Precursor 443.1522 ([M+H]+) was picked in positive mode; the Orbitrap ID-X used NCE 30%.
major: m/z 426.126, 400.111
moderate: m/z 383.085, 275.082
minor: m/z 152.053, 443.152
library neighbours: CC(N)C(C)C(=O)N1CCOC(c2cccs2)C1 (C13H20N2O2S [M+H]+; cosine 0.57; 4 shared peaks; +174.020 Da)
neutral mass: 442.1463
candidate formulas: C16H28ClFN4O5S (-0.8 ppm), C16H25ClF6N2O3 (-2.0 ppm), C25H22N4O2S (-3.2 ppm), C10H23F4N8O5P (-3.6 ppm); 129 CHNOPSFCl formulas within 5 ppm
formula: C25H22N4O2S
precursor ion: C25H23N4O2S+
rdbe: 17
smiles: c12ccccc1nc(-c1ccccc1)cc2C(=O)Nc1sc2c(c1C(N)=O)CCN(C)C2
